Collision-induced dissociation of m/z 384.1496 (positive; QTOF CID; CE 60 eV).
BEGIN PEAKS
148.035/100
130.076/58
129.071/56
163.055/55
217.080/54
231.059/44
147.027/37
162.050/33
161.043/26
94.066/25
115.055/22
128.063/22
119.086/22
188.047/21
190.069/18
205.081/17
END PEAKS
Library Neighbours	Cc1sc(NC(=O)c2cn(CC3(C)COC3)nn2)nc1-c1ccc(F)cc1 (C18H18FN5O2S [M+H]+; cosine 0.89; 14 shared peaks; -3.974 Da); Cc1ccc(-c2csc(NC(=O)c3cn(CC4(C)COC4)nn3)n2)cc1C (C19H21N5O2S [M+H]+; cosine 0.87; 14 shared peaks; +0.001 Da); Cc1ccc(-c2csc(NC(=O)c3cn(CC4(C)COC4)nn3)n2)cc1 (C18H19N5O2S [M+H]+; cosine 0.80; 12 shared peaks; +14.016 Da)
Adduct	[M+H]+
Formula	C19H21N5O2S
Smiles	Cc1ccc(-c2csc(NC(=O)c3cn(CC4(C)COC4)nn3)n2)c(C)c1
Name	N-[4-(2,4-dimethylphenyl)-1,3-thiazol-2-yl]-1-[(3-methyloxetan-3-yl)methyl]-1H-1,2,3-triazole-4-carboxamide
